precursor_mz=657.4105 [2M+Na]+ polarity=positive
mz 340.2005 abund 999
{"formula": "C18H27N3O2", "fragments": "340.2005 C18H27N3NaO2+", "instrument": "Bruker timsTOF Pro 2", "collision_energy": "20 eV", "ccs": "260.8"}
